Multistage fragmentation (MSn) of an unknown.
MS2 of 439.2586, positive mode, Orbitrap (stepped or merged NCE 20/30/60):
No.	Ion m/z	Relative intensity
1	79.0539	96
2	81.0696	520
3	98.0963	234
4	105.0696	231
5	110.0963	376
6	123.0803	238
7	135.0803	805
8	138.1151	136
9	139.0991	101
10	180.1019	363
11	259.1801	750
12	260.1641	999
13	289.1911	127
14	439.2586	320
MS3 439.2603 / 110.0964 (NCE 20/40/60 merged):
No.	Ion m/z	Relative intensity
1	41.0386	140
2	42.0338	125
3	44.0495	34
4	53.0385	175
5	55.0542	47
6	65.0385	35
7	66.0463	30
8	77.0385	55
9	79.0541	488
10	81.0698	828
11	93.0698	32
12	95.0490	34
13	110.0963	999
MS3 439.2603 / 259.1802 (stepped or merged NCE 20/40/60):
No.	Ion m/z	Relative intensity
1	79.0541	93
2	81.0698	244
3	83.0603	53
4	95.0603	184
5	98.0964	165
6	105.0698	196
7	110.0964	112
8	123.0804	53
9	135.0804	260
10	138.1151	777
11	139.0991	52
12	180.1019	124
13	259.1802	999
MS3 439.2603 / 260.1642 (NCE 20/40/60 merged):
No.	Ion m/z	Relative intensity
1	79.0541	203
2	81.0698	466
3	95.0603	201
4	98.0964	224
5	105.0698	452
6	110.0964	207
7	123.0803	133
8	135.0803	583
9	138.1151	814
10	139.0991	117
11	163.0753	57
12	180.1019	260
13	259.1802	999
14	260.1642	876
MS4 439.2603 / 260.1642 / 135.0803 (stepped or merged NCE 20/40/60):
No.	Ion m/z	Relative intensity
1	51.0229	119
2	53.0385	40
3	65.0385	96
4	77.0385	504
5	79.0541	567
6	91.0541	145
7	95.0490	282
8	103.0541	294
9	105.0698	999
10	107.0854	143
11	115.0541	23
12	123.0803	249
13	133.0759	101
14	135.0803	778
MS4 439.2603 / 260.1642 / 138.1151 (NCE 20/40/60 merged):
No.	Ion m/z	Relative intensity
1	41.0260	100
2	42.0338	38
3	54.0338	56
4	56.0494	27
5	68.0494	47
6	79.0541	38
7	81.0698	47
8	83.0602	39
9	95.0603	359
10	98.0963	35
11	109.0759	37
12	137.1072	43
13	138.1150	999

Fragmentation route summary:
C26H35N2O4+, minus C19H23NO4 gives C7H12N+
C26H35N2O4+, minus C10H12O3 gives C16H23N2O+
C26H35N2O4+, minus C10H13NO2 gives C16H22NO2+, minus C7H11NO gives C9H11O+
{"adduct": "[M+H]+", "formula": "C26H34N2O4", "smiles": "N(C(=O)COc1cc(C)ccc1C)C1CCCCC1NC(=O)COc1cc(C)ccc1C"}
